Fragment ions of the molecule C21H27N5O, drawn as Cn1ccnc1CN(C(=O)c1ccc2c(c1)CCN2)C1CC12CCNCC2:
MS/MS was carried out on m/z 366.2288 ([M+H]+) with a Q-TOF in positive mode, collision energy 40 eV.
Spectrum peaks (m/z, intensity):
95.060	5
117.057	2
118.066	10
146.060	100
Ion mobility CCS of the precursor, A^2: 191.4
